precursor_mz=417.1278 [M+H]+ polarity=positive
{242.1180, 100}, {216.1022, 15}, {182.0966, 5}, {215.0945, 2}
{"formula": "C21H21FN2O4S", "fragments": "242.1180 C15H16NO2+; 216.1022 C13H14NO2+; 182.0966 C13H12N+", "class": "Carbazoles", "smiles": "O=C(O)CCn1c2c(c3ccccc31)CC(NS(=O)(=O)c1ccc(F)cc1)CC2", "name": "Ramatroban", "instrument": "Orbitrap ID-X", "collision_energy": "NCE 30"}
